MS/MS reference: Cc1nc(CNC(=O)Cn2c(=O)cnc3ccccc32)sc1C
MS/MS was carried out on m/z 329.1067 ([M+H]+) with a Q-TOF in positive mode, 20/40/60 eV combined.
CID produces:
mass/charge,RA
131.0608,100.0
187.0505,62.3
126.0376,28.9
159.0558,25.2
329.1069,13.3
143.0641,11.2
104.0497,10.2
86.0184,6.3
77.0390,4.1
CCS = 173.1
